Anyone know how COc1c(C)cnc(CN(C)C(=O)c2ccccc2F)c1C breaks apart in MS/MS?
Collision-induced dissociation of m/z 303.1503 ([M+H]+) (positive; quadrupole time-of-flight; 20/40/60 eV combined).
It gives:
  303.151 <100>
  150.092 <68>
  123.025 <48>
  120.081 <47>
  95.030 <23>
  77.039 <21>
  93.071 <21>
  91.055 <10>
  75.024 <5>
  136.056 <3>
  74.016 <2>
Ion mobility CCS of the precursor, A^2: 169.7
